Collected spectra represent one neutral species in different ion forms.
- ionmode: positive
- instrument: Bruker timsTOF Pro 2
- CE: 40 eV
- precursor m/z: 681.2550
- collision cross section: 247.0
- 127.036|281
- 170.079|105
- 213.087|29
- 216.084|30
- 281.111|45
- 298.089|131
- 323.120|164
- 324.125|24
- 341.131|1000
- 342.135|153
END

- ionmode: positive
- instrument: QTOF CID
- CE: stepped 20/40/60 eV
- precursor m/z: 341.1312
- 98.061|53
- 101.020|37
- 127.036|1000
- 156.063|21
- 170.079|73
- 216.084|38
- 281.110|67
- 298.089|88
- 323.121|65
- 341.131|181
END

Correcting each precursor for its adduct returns 340.1239 from 681.2550 as [2M+H]+, 340.1239 from 341.1312 as [M+H]+.
{"formula": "C16H18F2N2O4", "fragments": "from the [M+H]+ precursor, 323.121 C16H17F2N2O3+, 298.089 C14H14F2NO4+, 281.110 C14H15F2N2O2+, 170.079 C9H10F2N+, 127.036 C7H5F2+", "smiles": "CN1CC(C(=O)N(CCC(=O)O)Cc2ccc(F)c(F)c2)CC1=O", "name": "3-{N-[(3,4-difluorophenyl)methyl]-1-(1-methyl-5-oxopyrrolidin-3-yl)formamido}propanoic acid"}
